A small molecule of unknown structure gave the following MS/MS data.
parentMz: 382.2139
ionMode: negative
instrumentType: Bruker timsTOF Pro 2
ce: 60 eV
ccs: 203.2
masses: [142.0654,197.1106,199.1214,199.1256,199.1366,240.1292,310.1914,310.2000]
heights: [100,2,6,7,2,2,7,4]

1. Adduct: [M-H]-
2. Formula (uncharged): C22H29N3O3
3. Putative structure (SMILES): CCOC(=O)N1CCCC(C(=O)N2CCC(c3c[nH]c4ccccc34)CC2)C1
